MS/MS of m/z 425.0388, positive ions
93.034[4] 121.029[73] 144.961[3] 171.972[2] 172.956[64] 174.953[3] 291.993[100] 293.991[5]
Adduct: [M+H]+
Neutral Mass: 424.0305
Candidate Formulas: C17H9FN8OS2 (-2.2 ppm), C18H12Cl2F2N4O2 (+2.3 ppm), C20H9FN2O8 (-6.5 ppm), C12H11ClF2N6O7 (-7.2 ppm); 334 CHNOPSFCl formulas within 10 ppm
Formula: C18H12Cl2F2N4O2
Groups: amide, benzene ring, pyrazole, aryl chloride
Smiles: O=C(Nc1cnn(C(F)F)c1)c1ccc(NC(=O)c2cc(Cl)cc(Cl)c2)cc1
Instrument: Bruker timsTOF Pro 2
Collision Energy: 40 eV
Ccs: 210.2
